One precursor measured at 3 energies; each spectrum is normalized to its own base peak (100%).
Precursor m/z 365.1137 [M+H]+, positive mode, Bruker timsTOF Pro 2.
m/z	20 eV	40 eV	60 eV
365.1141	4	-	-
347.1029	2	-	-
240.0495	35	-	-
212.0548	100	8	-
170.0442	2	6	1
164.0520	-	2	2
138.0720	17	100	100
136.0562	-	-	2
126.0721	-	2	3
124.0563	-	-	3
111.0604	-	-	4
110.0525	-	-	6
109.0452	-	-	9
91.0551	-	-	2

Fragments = 240.0495 C11H11FNO2S+
Formula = C18H18F2N2O2S
Smiles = c1(C)ccc(NC(=O)CSCC(=O)Nc2ccc(C)c(F)c2)cc1F
